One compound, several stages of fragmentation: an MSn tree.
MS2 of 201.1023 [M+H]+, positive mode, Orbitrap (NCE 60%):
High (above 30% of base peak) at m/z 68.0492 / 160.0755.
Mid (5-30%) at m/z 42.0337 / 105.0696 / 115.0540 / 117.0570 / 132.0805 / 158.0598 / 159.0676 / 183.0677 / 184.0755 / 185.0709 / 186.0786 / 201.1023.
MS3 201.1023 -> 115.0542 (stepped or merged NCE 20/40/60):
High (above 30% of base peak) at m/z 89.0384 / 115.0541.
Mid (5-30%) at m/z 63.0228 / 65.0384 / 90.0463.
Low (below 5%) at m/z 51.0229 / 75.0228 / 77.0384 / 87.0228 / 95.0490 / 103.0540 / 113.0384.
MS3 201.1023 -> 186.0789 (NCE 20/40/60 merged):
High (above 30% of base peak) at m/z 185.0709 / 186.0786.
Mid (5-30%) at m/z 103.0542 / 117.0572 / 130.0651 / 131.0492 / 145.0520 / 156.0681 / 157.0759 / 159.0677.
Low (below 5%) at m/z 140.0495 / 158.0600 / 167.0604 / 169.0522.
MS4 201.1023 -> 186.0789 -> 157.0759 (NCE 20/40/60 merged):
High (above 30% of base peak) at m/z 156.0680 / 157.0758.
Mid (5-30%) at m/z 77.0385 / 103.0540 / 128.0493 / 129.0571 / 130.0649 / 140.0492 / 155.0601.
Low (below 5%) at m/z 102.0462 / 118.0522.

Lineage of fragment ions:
C12H13N2O+ -(CH3)-> C11H10N2O+ -(CHO)-> C10H9N2+
Question: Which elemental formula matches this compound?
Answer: C12H12N2O
Question: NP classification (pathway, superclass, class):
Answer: Alkaloids > Tryptophan alkaloids > Carboline alkaloids
Question: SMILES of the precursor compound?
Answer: CC1=NCCc2c1[nH]c1cc(O)ccc21
Question: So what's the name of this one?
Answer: harmalol
